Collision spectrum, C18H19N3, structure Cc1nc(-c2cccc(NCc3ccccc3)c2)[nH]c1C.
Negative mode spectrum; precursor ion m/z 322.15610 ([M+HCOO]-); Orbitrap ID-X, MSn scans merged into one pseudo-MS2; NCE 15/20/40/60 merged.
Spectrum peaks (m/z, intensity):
44.99784 <40> 90.03495 <4> 157.07711 <6> 158.08486 <31> 184.08784 <3> 185.09573 <100> 276.15034 <83>
